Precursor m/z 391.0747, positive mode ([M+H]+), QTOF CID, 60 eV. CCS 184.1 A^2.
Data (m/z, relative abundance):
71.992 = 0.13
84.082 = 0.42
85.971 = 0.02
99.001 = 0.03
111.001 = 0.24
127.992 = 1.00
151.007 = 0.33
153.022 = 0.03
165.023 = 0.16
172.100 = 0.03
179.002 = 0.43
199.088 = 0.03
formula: C16H15ClN6O2S
smiles: c1(-c2ccc(Cl)cc2)noc(C2CCCN(C(=O)Nc3cnns3)C2)n1
